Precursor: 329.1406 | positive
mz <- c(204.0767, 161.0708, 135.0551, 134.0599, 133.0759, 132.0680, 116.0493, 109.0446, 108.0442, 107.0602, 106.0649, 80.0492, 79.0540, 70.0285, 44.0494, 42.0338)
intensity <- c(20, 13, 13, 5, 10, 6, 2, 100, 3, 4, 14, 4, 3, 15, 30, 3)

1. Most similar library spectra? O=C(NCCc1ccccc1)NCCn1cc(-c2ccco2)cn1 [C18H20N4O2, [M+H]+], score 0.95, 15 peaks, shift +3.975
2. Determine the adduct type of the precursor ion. [M+H]+
3. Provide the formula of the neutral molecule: C17H17FN4O2
4. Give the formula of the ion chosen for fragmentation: C17H18FN4O2+
5. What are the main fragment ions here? 204.0767 C10H10N3O2+, 109.0446 C7H6F+, 44.0494 C2H6N+
6. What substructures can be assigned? urea, benzene ring, furan, pyrazole, aryl fluoride
7. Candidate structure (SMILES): c1(-c2cnn(CCNC(=O)NCc3ccc(F)cc3)c2)ccco1
8. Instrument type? Orbitrap ID-X
9. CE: NCE 60%
